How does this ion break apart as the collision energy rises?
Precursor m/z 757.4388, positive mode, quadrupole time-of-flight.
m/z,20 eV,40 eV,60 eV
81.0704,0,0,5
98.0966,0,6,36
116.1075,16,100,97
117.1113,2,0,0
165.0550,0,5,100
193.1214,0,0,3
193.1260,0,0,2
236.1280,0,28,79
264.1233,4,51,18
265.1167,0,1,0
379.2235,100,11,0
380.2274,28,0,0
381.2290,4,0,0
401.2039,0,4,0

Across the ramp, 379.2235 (C20H31N2O5+) is the base peak at the low end and 165.0550 (C9H9O3+) at the high end.
What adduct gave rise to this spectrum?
[2M+H]+
Which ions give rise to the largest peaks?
379.2235 C20H31N2O5+, 264.1233 C14H18NO4+, 236.1280 C13H18NO3+, 165.0550 C9H9O3+, 116.1075 C6H14NO+, 98.0966 C6H12N+
Which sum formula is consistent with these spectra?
C20H30N2O5
Propose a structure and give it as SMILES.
COc1cc(OC)cc(C(=O)NC(C(=O)NC2CCCCC2O)C(C)C)c1
